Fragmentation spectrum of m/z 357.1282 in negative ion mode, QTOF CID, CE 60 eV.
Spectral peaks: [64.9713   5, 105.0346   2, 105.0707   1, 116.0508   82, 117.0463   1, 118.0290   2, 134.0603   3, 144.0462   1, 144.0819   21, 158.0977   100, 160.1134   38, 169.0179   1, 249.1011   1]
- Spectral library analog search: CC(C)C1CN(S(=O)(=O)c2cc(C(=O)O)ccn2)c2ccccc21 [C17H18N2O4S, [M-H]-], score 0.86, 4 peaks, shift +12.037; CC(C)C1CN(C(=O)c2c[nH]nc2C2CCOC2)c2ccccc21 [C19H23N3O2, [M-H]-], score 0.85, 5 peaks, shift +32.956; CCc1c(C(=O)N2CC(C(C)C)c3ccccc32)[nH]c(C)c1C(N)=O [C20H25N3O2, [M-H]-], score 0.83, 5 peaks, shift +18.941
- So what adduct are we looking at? [M-H]-
- From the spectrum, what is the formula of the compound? C19H22N2O3S
- Neutral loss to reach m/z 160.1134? C8H7NO3S
- Deduced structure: CNS(=O)(=O)c1ccc(C(=O)N2CC(C(C)C)c3ccccc32)cc1
